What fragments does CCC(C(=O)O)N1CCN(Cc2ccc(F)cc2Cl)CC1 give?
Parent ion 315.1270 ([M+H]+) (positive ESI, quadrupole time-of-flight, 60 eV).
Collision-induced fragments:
83.030:35 83.061:50[C4H7N2+] 84.069:44[C4H8N2+] 107.030:160[C7H4F+] 108.037:102[C7H5F+] 116.990:70 127.123:47[C7H15N2+] 143.006:999[C7H5ClF+]
Ion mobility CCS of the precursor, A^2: 171.1
